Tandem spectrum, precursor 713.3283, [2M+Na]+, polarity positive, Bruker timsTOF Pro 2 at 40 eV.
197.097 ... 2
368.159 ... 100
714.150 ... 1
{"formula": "C18H23N3O4", "smiles": "COc1ccccc1CCC(=O)N1CCOC(C)C1c1nc(C)no1"}
